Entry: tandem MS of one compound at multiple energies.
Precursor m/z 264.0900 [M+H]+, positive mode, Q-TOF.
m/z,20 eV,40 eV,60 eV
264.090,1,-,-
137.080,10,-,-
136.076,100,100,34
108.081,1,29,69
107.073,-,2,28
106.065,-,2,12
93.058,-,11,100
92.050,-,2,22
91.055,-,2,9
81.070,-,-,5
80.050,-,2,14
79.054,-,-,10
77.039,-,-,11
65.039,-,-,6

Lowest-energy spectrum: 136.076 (C8H10NO+) on top. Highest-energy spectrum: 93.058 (C6H7N+) on top.
1. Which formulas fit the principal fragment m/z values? 136.076 C8H10NO+; 108.081 C7H10N+; 107.073 C7H9N+; 106.065 C7H8N+; 93.058 C6H7N+; 92.050 C6H6N+; 80.050 C5H6N+
2. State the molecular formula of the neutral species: C13H14ClN3O
3. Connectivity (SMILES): Cc1cc(C)c(CNc2ccc(Cl)cn2)c(=O)[nH]1
